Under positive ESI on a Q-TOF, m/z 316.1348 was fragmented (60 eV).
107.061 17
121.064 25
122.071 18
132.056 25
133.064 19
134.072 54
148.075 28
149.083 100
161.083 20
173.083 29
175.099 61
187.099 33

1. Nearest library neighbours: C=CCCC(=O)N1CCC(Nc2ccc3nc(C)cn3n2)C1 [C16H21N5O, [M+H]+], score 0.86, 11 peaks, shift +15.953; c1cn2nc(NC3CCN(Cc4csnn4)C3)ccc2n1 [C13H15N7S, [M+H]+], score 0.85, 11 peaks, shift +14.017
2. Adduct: [M+H]+
3. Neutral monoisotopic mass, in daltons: 315.1266
4. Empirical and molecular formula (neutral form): C14H17N7S
5. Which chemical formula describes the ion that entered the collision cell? C14H18N7S+
6. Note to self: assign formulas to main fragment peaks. 187.099 C10H11N4+; 175.099 C9H11N4+; 173.083 C9H9N4+; 149.083 C7H9N4+; 134.072 C7H8N3+
7. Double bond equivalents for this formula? 10
8. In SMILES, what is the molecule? Cc1cn2nc(NC3CCN(Cc4csnn4)C3)ccc2n1
